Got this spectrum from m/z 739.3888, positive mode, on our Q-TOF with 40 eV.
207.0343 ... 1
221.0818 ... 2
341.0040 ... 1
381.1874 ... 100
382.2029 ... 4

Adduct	[2M+Na]+
Formula	C19H26N4O3
Groups	amide, lactam, tertiary amine, benzene ring, pyrrolidine
Smiles	CN1CCN(C(=O)C2CCC(C(N)=O)N2Cc2ccccc2)CCC1=O
